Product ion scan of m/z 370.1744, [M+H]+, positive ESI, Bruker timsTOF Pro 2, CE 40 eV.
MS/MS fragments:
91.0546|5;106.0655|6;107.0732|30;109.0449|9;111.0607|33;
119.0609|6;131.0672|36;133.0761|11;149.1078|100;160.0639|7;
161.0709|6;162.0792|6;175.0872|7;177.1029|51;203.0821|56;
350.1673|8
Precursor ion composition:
C18H23F3N3O2+
m/z 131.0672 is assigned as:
C7H9F2+
What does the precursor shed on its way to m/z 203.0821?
C7H12F3N
Proposed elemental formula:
C18H22F3N3O2
Please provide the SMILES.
C1(C(NC(=O)c2ccc3c(c2)NC(=O)C(C)N3C)C(F)(F)F)CCCC1
Proper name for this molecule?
N-(1-cyclopentyl-2,2,2-trifluoroethyl)-1,2-dimethyl-3-oxo-1,2,3,4-tetrahydroquinoxaline-6-carboxamide
